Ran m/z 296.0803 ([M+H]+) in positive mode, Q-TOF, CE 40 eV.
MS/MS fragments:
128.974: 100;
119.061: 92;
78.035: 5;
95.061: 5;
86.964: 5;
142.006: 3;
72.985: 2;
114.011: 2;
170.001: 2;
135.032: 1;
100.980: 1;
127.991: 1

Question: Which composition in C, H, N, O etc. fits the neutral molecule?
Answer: C13H14ClN3O3
Question: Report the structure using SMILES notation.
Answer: c1(Cl)occc1C(=O)N1CC(OC)CC1c1ncc[nH]1
